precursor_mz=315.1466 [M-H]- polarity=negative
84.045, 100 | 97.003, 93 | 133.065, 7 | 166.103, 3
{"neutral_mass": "316.1535", "candidate_formulas": "C16H20N4O3 (+1.1 ppm), C14H17FN8 (-6.8 ppm), C12H26ClFN2O4 (-8.3 ppm), C12H16N10O (+9.6 ppm); 37 CHNOPSFCl formulas within 10 ppm", "formula": "C16H20N4O3", "precursor_ion": "C16H19N4O3-", "smiles": "c1(CNC(=O)N2CCOC(Cc3ccccc3)C2)nc(C)no1", "instrument": "Bruker timsTOF Pro 2", "collision_energy": "stepped 20/40/60 eV", "ccs": "180.6"}
